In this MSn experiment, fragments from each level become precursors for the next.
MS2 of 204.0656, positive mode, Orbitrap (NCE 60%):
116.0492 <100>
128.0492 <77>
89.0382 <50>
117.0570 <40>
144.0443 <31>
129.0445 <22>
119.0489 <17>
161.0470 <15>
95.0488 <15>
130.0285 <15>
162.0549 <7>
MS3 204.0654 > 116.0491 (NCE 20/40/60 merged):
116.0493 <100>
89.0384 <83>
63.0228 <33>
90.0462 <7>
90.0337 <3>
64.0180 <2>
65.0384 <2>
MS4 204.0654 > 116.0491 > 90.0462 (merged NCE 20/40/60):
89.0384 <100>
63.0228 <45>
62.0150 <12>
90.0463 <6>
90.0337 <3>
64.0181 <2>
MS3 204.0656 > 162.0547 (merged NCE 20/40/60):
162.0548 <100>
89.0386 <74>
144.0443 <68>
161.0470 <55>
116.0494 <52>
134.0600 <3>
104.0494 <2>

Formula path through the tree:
C11H10NO3+ -(C3H4O3)-> C8H6N+ -(CN)-> C7H6+
C11H10NO3+ -(C2H2O)-> C9H8NO2+
{"adduct": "[M+H]+", "formula": "C11H9NO3", "class": "Quinolines and derivatives", "smiles": "COc1cc(C(=O)O)c2ccccc2n1"}
